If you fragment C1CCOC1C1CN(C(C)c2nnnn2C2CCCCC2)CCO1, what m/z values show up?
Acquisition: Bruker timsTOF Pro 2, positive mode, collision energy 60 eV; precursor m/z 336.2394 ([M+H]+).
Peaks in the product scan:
# ProductMz, relative abundance, annotation
70.066, 114, C4H8N+
71.050, 999, C4H7O+
72.081, 159, C4H10N+
79.055, 89, C6H7+
81.070, 104, C6H9+
82.065, 33, C5H8N+
84.081, 112, C5H10N+
85.053, 159, 
85.089, 50, C5H11N+
86.060, 171, C4H8NO+
86.097, 54, C5H12N+
97.065, 83, C6H9O+
98.060, 43, C5H8NO+
99.045, 36, C5H7O2+
100.076, 392, C5H10NO+
112.076, 56, C6H10NO+
114.092, 685, C6H12NO+
124.076, 58, C7H10NO+
155.094, 34, 
184.133, 338, C10H18NO2+
